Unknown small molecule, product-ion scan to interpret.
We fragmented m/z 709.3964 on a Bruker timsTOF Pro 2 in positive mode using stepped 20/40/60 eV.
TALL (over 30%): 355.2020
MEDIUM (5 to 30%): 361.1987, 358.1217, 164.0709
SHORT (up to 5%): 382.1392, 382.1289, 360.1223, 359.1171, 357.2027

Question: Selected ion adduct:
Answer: [2M+H]+
Question: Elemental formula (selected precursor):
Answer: C42H53N4O6+
Question: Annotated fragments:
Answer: 355.2020 C21H27N2O3+; 164.0709 C9H10NO2+
Question: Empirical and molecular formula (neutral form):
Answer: C21H26N2O3
Question: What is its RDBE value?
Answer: 10
Question: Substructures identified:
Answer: amide; methoxy; benzene ring; pyridine; piperidine
Question: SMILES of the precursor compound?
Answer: COc1cccc(C2CCN(C(=O)c3cc(O)nc(C(C)C)c3)CC2)c1
